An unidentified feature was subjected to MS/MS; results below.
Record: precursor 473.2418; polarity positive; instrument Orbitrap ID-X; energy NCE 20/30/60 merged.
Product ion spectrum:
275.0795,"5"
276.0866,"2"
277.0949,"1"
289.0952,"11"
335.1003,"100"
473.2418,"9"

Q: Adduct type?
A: [M]+
Q: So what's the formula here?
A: C27H32F3N2O2+
Q: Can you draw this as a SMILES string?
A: c1(C(F)(F)F)cccc(-c2n(CC(=O)OC3CC(C)CCC3C(C)C)c3ccccc3[n+]2C)c1
